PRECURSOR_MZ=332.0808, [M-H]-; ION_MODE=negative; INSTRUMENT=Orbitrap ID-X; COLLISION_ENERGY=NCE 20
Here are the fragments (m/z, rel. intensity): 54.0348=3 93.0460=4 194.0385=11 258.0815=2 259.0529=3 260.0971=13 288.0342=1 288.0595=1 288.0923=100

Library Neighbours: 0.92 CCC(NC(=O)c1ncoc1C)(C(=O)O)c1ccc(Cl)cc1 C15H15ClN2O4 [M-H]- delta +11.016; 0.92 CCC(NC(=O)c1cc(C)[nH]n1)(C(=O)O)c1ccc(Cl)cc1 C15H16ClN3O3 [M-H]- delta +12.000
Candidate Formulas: C16H16ClN3O3 (+0.2 ppm), C15H16N3O4P (+0.7 ppm), C12H17FN3O5P (-2.7 ppm), C11H17Cl2N7O (+2.7 ppm), C9H13ClFN9O2 (+4.8 ppm); 35 CHNOPSFCl formulas within 5 ppm
Formula: C16H16ClN3O3
Precursor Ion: C16H15ClN3O3-
Neutral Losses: CO2 (carbon dioxide) to 288.0923
Smiles: CCC(NC(=O)c1ccnc(C)n1)(C(=O)O)c1ccc(Cl)cc1
